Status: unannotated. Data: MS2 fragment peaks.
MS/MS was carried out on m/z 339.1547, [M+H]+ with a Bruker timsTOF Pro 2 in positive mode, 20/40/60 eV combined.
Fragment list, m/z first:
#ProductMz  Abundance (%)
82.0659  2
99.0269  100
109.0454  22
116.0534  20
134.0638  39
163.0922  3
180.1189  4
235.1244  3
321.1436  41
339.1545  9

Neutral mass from [M+H]+: 339.1547 - 1.0073 = 338.1474 Da.
Mass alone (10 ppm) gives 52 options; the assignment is C17H23FN2O2S, error +2.9 ppm, RDBE 7.
So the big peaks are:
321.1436 C17H22FN2OS+, loss of water (H2O)
180.1189 C11H15FN+, loss of C6H9NO2S
134.0638 C5H12NOS+, loss of C12H12FNO
116.0534 C5H10NS+, loss of C12H14FNO2
109.0454 C7H6F+, loss of C10H18N2O2S; fluorobenzyl
Best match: O=C(NCC1(O)CCSC1)NCC1(c2ccc(F)cc2)CCC1 [C17H23FN2O2S]
